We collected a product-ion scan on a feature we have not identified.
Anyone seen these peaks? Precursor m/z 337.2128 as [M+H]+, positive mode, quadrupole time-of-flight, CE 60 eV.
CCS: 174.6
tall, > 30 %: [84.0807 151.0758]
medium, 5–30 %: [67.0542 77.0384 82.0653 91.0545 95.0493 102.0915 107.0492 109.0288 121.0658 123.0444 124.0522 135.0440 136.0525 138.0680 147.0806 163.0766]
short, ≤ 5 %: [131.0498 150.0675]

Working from [M+H]+: M = 337.2128 - 1.0073 = 336.2055 Da.
Mass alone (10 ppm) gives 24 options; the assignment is C18H28N2O4, error +1.8 ppm, RDBE 6.
Which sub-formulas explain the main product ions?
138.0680 C8H10O2+, loss of C10H19N2O2
136.0525 C8H8O2+, loss of C10H21N2O2
107.0492 C7H7O+, loss of C11H22N2O3
91.0545 C7H7+, loss of C11H22N2O4
84.0807 C5H10N+, loss of C13H19NO4; tetrahydropyridinium (piperidine type)
Answer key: N-[2-(3,4-dimethoxyphenyl)-2-methylpropyl]-3-hydroxypiperidine-1-carboxamide (C18H28N2O4); SMILES COc1ccc(C(C)(C)CNC(=O)N2CCCC(O)C2)cc1OC
Configuration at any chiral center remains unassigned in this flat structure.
